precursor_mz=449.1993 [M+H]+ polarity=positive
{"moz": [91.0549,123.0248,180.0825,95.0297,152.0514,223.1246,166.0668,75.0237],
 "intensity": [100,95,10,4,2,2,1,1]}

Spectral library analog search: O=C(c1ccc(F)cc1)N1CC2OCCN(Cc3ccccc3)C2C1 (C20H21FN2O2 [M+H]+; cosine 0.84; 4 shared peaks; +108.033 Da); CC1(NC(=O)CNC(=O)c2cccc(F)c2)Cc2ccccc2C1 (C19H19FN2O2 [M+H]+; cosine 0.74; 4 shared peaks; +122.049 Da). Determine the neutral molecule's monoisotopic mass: 448.1911. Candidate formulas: C25H25FN4O3 (+2.1 ppm), C18H28N10S2 (-4.4 ppm), C21H31ClF2N2O4 (-4.5 ppm), C23H24F4N4O (+7.6 ppm); 191 CHNOPSFCl formulas within 10 ppm. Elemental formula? C25H25FN4O3. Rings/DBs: 15. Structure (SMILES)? c1ccn(Cc2ccccc2)c(=O)c1NC(=O)N1CCCN(C(=O)c2ccccc2F)CC1. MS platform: Bruker timsTOF Pro 2. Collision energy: 60 eV. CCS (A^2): 203.2.
